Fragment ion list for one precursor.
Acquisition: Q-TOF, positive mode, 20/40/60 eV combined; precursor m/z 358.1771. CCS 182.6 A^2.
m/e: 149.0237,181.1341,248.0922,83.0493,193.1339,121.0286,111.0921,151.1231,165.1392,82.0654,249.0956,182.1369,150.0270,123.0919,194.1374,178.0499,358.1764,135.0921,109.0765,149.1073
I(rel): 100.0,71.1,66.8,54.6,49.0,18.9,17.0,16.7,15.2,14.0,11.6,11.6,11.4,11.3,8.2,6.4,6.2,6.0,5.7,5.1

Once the [M+H]+ adduct is accounted for, M = 358.1771 - 1.0073 = 357.1698 Da.
My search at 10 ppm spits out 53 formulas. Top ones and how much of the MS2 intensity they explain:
C19H23N3O4 +2.7 ppm, 89%
C17H25F2N3OS +3.3 ppm, 88%
C12H20FN9O3 +7.0 ppm, 80%
Selected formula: C19H23N3O4 (error +2.7 ppm, RDBE 10).
Fragment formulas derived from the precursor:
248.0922 C13H14NO4+, loss of C6H10N2
193.1339 C11H17N2O+, loss of C8H7NO3
181.1341 C10H17N2O+, loss of C9H7NO3
165.1392 C10H17N2+, loss of C9H7NO4
151.1231 C9H15N2+, loss of C10H9NO4
149.0237 C8H5O3+, loss of C11H19N3O
121.0286 C7H5O2+, loss of C12H19N3O2
111.0921 C6H11N2+, loss of C13H13NO4
83.0493 C5H7O+, loss of C14H17N3O3
Annotation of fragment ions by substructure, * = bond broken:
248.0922 *C1OCCC1CNC(=O)c1ccc2c(c1)OCO2
193.1339 *CC1CCOC1c1c(C)nn(C)c1C
181.1341 *C1CCOC1c1c(C)nn(C)c1C
149.0237 *C(=O)c1ccc2c(c1)OCO2
Spectrum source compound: Cc1nn(C)c(C)c1C1OCCC1CNC(=O)c1ccc2c(c1)OCO2, C19H23N3O4.
